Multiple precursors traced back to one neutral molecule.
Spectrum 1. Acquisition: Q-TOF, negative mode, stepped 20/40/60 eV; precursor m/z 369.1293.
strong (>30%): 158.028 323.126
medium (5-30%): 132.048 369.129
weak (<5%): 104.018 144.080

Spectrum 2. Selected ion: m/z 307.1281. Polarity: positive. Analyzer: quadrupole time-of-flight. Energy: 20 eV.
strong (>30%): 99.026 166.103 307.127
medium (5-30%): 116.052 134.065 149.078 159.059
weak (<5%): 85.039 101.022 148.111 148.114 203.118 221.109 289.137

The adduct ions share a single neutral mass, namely 324.1311 from 369.1293 as [M+HCOO]-, 324.1314 from 307.1281 as [M+H-H2O]+.
1. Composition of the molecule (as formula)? C16H21FN2O2S
2. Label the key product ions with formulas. from the [M+HCOO]- precursor, 323.126 C16H20FN2O2S-, 158.028 C6H8NO2S-, 132.048 C5H10NOS-, 104.018 C3H6NOS-
3. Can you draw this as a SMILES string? N(CC1(O)CCSC1)C(=O)NCC1(c2ccccc2F)CC1
